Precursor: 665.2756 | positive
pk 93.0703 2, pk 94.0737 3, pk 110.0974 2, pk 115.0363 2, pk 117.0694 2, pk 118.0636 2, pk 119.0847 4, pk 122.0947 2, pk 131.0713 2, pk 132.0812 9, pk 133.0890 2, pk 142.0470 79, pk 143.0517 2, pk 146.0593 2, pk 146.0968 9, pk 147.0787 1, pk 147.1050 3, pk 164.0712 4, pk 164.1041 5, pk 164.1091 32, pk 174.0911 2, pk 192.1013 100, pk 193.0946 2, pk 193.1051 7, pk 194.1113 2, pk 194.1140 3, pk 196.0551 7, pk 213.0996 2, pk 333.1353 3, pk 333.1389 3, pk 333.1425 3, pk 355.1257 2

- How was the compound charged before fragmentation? [2M+H]+
- Mass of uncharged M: 332.1336
- Determine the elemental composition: C18H18F2N2O2
- Determine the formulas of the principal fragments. 192.1013 C11H14NO2+, 164.0712 C9H10NO2+, 146.0968 C10H12N+, 132.0812 C9H10N+
- Which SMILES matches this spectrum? C1(C(=O)N2CCCC(C#C)C2)CC(=O)N(c2ccc(F)c(F)c2)C1
- Instrument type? Bruker timsTOF Pro 2
- Energy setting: 60 eV
- Collision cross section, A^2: 250.8
